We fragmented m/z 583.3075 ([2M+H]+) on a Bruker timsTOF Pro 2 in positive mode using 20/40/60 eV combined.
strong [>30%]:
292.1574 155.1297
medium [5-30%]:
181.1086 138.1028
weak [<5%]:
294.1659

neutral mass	291.1495
formula	C14H18FN5O
smiles	CC(C)c1nnc(CNC(=O)Nc2ccccc2F)n1C
